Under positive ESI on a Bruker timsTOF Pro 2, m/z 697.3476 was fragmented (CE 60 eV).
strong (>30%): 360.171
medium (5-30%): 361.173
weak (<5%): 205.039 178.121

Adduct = [2M+Na]+
Formula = C17H24FN3O3
Fragments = 205.039 C8H7FN2NaO2+
Smiles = COc1ccnc(CNC(=O)N2CCC3(O)CCCCC3C2)c1F
